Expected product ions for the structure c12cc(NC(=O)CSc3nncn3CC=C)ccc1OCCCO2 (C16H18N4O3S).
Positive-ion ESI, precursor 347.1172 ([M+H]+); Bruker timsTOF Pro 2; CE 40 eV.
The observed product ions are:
(85.011 : 7)
(92.050 : 14) "C6H6N+"
(109.052 : 5)
(114.013 : 10) "C3H4N3S+"
(120.045 : 21) "C7H6NO+"
(148.040 : 30) "C8H6NO2+"
(154.044 : 92) "C6H8N3S+"
(156.040 : 5)
(165.079 : 10)
(176.071 : 14) "C10H10NO2+"
(178.087 : 15) "C10H12NO2+"
(182.039 : 100) "C7H8N3OS+"
(184.036 : 6)
(189.079 : 7)
(204.066 : 11) "C11H10NO3+"
(288.068 : 7)
Ion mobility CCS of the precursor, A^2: 183.9
